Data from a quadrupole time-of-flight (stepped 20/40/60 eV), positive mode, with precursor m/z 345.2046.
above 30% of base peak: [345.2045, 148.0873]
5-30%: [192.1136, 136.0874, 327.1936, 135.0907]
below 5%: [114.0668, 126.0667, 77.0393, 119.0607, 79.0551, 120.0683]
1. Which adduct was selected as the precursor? [M+H]+
2. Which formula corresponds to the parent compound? C17H24N6O2
3. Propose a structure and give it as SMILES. Cn1nc(C2CC(O)C(CNc3cc4c(nn3)CCC4)C2)n(C)c1=O
